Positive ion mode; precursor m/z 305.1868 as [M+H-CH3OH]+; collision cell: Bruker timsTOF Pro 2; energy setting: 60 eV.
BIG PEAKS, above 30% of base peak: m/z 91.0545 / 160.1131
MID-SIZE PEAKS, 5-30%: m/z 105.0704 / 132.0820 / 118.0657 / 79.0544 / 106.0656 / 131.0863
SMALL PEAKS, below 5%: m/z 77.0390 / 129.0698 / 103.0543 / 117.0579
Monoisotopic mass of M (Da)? 336.2049. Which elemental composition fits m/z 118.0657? C8H8N+. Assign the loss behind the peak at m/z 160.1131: C6H11NO3. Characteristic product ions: 91.0545 = benzyl/tropylium; 77.0390 = phenyl. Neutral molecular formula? C18H28N2O4. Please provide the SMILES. COc1cccc(COCC(=O)N2CCN(CC(C)(C)O)CC2)c1.
